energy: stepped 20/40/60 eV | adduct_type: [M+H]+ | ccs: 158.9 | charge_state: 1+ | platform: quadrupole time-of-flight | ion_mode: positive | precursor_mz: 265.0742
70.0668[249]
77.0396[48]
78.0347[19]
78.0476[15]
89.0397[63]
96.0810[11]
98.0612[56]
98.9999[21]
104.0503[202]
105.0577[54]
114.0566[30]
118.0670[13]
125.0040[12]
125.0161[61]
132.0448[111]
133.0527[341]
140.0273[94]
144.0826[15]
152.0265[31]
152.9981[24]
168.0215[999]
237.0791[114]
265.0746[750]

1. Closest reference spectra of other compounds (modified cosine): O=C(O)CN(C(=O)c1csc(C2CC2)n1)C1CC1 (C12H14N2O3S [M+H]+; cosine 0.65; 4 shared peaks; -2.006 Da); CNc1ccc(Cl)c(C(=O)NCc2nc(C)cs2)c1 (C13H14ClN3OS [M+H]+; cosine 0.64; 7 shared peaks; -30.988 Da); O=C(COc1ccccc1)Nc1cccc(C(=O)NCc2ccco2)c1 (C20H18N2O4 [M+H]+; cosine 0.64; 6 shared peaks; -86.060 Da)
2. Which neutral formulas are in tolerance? C13H13ClN2O2 (+1.4 ppm), C12H13N2O3P (+2.1 ppm), C19H8N2 (-6.9 ppm); 33 CHNOPSFCl formulas within 10 ppm
3. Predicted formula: C13H13ClN2O2
4. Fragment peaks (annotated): 168.0215 C8H7ClNO+; 104.0503 C7H6N+; 70.0668 C4H8N+
5. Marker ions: 125.0161 = chlorobenzyl; 77.0396 = phenyl; 70.0668 = pyrrolinium (proline/pyrrolidine immonium)
6. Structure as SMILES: Cc1ccc(N2C(=O)C3CCCN3C2=O)cc1Cl
7. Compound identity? 2-(3-chloro-4-methylphenyl)-hexahydro-1H-pyrrolo[1,2-c]imidazole-1,3-dione
